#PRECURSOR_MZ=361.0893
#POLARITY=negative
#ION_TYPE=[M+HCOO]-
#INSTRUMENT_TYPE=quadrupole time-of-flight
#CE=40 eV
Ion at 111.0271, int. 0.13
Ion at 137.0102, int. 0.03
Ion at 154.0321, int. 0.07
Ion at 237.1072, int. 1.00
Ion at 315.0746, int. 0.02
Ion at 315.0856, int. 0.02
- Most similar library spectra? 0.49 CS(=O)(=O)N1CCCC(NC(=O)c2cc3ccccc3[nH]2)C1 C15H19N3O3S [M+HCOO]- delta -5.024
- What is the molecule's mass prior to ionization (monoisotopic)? 316.0915
- Give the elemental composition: C13H20N2O3S2
- How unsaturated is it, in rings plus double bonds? 5
- Elucidated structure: CS(=O)(=O)N1CCCC1CNC(=O)CCc1ccsc1
